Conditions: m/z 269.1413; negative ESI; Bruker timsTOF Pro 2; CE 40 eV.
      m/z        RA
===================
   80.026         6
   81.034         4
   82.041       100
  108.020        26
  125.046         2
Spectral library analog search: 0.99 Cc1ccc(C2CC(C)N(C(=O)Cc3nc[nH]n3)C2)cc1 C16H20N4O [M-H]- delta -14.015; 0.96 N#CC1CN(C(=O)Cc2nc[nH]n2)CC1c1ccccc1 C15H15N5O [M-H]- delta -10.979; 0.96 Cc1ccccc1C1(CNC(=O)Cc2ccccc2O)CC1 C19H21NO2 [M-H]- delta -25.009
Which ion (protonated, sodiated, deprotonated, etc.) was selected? [M-H]-
Theoretical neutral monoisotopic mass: 270.1481
Possible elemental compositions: C15H18N4O (+1.9 ppm), C12H19FN4O2 (-2.3 ppm), C7H22N6O3S (+4.3 ppm), C10H18F4N4 (+6.7 ppm), C10H24FN2O3P (-8.4 ppm); 15 CHNOPSFCl formulas within 10 ppm
Formula: C15H18N4O
Precursor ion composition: C15H17N4O-
Identify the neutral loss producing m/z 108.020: C11H15N
Does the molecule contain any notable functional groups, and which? amide; benzene ring; pyrrolidine
Please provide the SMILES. CC1CC(c2ccccc2)CN1C(=O)Cc1nc[nH]n1
